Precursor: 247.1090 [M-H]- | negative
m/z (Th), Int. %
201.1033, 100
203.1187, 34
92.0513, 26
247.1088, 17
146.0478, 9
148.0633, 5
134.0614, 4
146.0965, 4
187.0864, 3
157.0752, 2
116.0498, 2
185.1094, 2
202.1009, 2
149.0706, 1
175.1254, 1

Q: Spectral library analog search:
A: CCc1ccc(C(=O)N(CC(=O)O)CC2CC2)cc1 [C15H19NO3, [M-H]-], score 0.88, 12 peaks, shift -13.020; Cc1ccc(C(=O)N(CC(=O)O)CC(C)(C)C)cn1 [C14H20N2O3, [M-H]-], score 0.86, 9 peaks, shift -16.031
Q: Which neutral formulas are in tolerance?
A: C13H16N2O3 (+0.7 ppm), C7H17N6O2P (+4.9 ppm), C12H21ClO3 (-6.6 ppm), C13H19ClF2 (+7.8 ppm); 10 CHNOPSFCl formulas within 10 ppm
Q: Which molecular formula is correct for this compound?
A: C13H16N2O3
Q: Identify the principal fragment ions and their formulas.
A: 203.1187 C12H15N2O-; 201.1033 C12H13N2O-; 148.0633 C8H8N2O-; 146.0478 C8H6N2O-; 134.0614 C8H8NO-; 92.0513 C6H6N-
Q: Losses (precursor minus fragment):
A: CO2 (carbon dioxide) to 203.1187; CH2O2 (formic acid (or H2O + CO)) to 201.1033
Q: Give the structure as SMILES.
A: Cc1cncc(C(=O)N(CC(=O)O)CC2CC2)c1
Q: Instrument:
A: Bruker timsTOF Pro 2
Q: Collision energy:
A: 20 eV
Q: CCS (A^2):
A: 160.5
